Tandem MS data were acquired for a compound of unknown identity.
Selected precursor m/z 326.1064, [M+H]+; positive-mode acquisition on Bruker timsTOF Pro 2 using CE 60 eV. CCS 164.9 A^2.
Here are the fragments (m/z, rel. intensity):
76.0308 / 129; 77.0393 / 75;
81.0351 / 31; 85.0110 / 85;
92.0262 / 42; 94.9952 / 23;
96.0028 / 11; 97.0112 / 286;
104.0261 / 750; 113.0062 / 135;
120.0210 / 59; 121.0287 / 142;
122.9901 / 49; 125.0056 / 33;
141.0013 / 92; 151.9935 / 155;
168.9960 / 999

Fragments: 168.9960 C7H5O3S+; 151.9935 C7H4O2S+; 141.0013 C6H5O2S+; 121.0287 C7H5O2+; 113.0062 C5H5OS+; 104.0261 C7H4O+; 97.0112 C5H5S+; 76.0308 C6H4+
Diagnostic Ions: 77.0393 = phenyl
Formula: C15H19NO5S
Groups: carboxylic acid, amide, benzene ring, piperidine
Smiles: CCS(=O)(=O)c1ccccc1C(=O)N1CCCC(C(=O)O)C1
